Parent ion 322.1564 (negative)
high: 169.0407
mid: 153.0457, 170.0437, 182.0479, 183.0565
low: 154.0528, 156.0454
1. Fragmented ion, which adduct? [M-H]-
2. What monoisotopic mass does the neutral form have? 323.1634
3. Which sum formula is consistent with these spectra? C19H21N3O2
4. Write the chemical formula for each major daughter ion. 183.0565 C11H7N2O-, 182.0479 C11H6N2O-, 169.0407 C10H5N2O-, 154.0528 C10H6N2-, 153.0457 C10H5N2-
5. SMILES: CC1CCC(NC(=O)Cn2cc(C#N)c(=O)c3ccccc32)CC1
6. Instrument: Bruker timsTOF Pro 2
7. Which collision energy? 40 eV
8. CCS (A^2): 194.1
